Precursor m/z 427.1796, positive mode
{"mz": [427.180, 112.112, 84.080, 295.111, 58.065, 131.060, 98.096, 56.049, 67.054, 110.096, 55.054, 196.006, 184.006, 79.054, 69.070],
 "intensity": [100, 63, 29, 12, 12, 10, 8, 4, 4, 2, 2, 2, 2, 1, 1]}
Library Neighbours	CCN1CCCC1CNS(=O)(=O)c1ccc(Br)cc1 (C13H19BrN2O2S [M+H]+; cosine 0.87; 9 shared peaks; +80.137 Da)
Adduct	[M+H]+
Formula	C22H26N4O3S
Fragments	112.112 C7H14N+; 84.080 C5H10N+; 58.065 C3H8N+
Smiles	c1cc(C)ccc1-c1noc(-c2ccccc2S(=O)(=O)NCC2CCCN2CC)n1
Name	N-[(1-ETHYLPYRROLIDIN-2-YL)METHYL]-2-[3-(4-METHYLPHENYL)-1,2,4-OXADIAZOL-5-YL]BENZENE-1-SULFONAMIDE
Instrument	Orbitrap ID-X
Collision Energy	stepped or merged NCE 15/20/60
